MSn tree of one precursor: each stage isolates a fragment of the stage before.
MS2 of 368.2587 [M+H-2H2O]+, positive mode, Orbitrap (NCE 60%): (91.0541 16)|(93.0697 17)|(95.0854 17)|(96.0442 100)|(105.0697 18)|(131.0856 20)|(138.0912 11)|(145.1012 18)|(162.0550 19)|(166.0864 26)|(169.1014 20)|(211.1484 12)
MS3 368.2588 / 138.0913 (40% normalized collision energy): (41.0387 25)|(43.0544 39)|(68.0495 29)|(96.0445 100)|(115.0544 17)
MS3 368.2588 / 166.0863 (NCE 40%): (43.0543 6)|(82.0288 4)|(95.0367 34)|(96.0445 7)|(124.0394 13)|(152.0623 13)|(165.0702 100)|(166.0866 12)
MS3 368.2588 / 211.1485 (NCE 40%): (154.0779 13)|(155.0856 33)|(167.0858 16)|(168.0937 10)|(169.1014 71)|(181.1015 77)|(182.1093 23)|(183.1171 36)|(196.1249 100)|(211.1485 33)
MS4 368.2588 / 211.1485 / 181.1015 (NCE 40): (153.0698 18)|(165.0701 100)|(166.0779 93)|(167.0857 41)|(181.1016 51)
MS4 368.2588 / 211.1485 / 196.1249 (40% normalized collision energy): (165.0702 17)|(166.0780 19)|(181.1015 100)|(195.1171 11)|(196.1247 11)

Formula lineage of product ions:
C24H34NO2+, minus C8H15NO2 gives C16H19+, minus C2H6 gives C14H13+
C24H34NO2+, minus C8H15NO2 gives C16H19+, minus CH3 gives C15H16+
{"formula": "C24H37NO4", "smiles": "COC1CC(=O)C23C(=O)NC(CC(C)C)C2C(C)C(C)=CC3C=C(C)CCC1O"}
